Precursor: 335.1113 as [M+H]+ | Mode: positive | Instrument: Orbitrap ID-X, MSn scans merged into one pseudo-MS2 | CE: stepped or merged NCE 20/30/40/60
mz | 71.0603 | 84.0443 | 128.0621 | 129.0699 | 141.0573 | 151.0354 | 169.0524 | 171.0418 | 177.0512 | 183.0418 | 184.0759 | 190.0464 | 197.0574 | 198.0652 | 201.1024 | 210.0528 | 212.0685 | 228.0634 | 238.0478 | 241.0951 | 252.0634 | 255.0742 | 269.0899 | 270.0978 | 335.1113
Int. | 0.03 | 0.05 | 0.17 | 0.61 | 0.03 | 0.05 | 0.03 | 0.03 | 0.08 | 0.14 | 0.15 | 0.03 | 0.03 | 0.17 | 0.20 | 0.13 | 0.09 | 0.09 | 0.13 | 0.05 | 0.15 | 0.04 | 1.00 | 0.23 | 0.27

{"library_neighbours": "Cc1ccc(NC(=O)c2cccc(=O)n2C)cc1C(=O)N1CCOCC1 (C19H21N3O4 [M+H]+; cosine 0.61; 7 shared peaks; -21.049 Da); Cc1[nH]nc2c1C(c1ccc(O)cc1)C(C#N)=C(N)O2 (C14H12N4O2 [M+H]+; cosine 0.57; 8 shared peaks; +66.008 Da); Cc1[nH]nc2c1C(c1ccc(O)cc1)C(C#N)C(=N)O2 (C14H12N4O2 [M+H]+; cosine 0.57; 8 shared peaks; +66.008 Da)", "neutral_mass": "334.1041", "formula": "C16H13F3N4O", "fragments": "270.0978 C13H13F3N2O+, 269.0899 C13H12F3N2O+, 252.0634 C13H9F3NO+, 238.0478 C12H7F3NO+, 210.0528 C11H7F3N+, 201.1024 C12H13N2O+, 184.0759 C12H10NO+, 183.0418 C10H6F3+", "rdbe": "11", "groups": "nitrile; benzene ring; pyrazole; trifluoromethyl", "smiles": "C1(N)=C(C#N)C(c2ccc(C(F)(F)F)cc2)c2c(C)nn(C)c2O1", "name": "BQU57"}
